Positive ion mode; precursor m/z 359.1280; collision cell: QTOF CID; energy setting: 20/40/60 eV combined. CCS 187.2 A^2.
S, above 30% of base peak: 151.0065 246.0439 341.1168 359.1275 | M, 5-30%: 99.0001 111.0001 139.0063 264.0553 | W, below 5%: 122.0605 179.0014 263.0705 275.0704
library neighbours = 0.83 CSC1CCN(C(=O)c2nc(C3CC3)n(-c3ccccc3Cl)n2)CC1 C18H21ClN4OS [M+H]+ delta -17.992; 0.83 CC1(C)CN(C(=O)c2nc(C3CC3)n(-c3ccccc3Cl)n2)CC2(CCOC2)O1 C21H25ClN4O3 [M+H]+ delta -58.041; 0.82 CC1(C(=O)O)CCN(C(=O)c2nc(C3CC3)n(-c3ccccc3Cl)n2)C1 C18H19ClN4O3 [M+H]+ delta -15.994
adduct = [M+H]+
formula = C18H19ClN4O2
fragments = 341.1168 C18H18ClN4O+; 246.0439 C12H9ClN3O+; 111.0001 C6H4Cl+
smiles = Clc1ccccc1-n1nc(C(=O)N2CC(O)C3(CC3)C2)nc1C1CC1
name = 5-[1-(2-chlorophenyl)-5-cyclopropyl-1H-1,2,4-triazole-3-carbonyl]-5-azaspiro[2.4]heptan-7-ol
